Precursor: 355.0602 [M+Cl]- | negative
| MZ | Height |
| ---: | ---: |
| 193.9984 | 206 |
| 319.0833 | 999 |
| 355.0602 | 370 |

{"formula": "C14H16ClF3N2O", "fragments": "319.0833 C14H15ClF3N2O-; 193.9984 C7H4ClF3N-", "smiles": "O=C(Nc1ccc(Cl)c(C(F)(F)F)c1)NC1CCCCC1", "instrument": "Orbitrap ID-X", "collision_energy": "20% (normalized)"}
